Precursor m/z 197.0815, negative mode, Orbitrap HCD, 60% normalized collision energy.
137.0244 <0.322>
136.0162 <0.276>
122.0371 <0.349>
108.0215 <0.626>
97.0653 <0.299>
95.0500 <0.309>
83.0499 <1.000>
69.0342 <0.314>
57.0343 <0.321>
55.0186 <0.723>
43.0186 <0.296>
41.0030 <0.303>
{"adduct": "[M-H]-", "formula": "C10H14O4", "precursor_ion": "C10H13O4-", "fragments": "108.0215 C6H4O2-, 83.0499 C5H7O-, 55.0186 C3H3O-", "class": "Lipids and lipid-like molecules > Fatty Acyls > Fatty acids and conjugates", "smiles": "CC1=C(CCCCC(=O)O)COC1=O"}
